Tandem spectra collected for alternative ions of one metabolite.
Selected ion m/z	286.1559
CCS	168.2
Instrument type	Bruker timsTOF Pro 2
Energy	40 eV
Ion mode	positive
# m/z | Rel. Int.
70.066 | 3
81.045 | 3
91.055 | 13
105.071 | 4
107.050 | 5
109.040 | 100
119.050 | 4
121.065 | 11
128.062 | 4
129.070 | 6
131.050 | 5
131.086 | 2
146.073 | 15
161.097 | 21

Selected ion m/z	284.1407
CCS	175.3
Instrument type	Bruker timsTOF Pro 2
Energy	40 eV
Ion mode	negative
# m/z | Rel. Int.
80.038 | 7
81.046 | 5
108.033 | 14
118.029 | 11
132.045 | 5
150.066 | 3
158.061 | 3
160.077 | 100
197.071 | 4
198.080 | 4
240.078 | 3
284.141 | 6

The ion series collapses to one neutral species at 285.1486 from 286.1559 as [M+H]+; 285.1480 from 284.1407 as [M-H]-.
1. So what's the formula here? C16H19N3O2
2. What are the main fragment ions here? from the [M+H]+ precursor, 161.097 C11H13O+, 146.073 C8H8N3+, 121.065 C8H9O+, 109.040 C5H5N2O+, 91.055 C7H7+
3. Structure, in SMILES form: c1nc(C(=O)N2CCCC2c2ccc(OC)cc2)c(C)[nH]1
